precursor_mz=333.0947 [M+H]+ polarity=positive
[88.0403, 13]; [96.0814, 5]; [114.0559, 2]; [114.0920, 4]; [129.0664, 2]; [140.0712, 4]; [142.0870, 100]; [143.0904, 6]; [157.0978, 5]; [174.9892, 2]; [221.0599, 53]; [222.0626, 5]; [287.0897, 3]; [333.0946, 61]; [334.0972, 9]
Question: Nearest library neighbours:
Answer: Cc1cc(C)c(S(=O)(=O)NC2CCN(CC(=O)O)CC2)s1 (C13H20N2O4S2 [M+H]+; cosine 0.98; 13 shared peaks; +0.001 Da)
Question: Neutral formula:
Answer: C13H20N2O4S2
Question: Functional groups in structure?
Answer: carboxylic acid; tertiary amine; sulfonamide; piperidine; thiophene
Question: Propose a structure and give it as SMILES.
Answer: Cc1cc(S(=O)(=O)NC2CCN(CC(=O)O)CC2)sc1C
Question: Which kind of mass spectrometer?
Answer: Bruker timsTOF Pro 2
Question: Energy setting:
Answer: 20 eV
Question: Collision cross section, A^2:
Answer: 175.7
